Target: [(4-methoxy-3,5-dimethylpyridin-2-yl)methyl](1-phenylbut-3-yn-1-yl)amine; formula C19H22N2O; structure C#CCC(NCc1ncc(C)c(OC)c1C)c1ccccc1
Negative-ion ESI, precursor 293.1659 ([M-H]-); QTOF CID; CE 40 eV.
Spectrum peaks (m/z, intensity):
121.0535 13
122.0610 52
134.0614 7
135.0689 100
147.0552 4
163.0869 6
165.1026 24
277.1336 4
